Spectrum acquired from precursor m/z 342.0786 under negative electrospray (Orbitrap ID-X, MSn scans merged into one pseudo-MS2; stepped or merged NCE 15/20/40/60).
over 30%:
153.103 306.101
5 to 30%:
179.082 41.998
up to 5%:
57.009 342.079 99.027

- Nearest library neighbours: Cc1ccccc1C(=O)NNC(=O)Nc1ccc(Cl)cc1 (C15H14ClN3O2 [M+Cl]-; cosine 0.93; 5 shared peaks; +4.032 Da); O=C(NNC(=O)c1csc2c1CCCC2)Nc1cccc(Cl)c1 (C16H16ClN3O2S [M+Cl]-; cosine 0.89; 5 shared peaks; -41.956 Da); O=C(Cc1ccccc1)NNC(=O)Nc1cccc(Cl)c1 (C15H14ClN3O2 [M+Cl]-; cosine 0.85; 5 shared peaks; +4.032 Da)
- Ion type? [M+Cl]-
- What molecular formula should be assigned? C15H18ClN3O2
- Fragment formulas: 306.101 C15H17ClN3O2-; 179.082 C9H11N2O2-; 153.103 C8H13N2O-; 41.998 CNO-
- SMILES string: O=C(NNC(=O)C1C2CCCCC21)Nc1ccc(Cl)cc1
